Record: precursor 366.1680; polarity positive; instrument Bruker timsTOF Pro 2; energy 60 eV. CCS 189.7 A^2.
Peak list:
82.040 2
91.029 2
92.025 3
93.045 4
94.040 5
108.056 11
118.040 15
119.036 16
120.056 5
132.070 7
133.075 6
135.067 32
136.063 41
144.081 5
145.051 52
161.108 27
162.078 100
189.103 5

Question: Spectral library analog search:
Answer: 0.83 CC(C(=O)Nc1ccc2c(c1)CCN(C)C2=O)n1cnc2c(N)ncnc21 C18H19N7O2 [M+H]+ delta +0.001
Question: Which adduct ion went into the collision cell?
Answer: [M+H]+
Question: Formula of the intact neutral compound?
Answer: C18H19N7O2
Question: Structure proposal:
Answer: CC(=O)N1CCc2c(NC(=O)C(C)n3cnc4c(N)ncnc43)cccc21
